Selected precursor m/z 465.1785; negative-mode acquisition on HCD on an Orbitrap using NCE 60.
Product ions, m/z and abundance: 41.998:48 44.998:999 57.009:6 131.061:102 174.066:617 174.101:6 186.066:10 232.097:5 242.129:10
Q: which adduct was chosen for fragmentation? [M+HCOO]-. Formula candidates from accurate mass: C23H24N4O4 (+1.3 ppm), C15H25F5N4O4 (+1.7 ppm), C24H20N8 (-1.9 ppm), C14H34FN4O3PS2 (+2.1 ppm), C21H21FN8O (-4.6 ppm); 75 CHNOPSFCl formulas within 5 ppm. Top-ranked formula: C23H24N4O4. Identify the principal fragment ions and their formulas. 44.998 CHO2-; 41.998 CNO-. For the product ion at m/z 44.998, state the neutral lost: C23H24N4O4. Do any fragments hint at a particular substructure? 41.998 = cyanate. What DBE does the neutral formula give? 14. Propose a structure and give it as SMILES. Cc1ccccc1-c1noc(N2CCC(C(=O)NCc3ccc4c(c3)OCO4)CC2)n1. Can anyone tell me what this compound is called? N-[(2H-1,3-BENZODIOXOL-5-YL)METHYL]-1-[3-(2-METHYLPHENYL)-1,2,4-OXADIAZOL-5-YL]PIPERIDINE-4-CARBOXAMIDE.
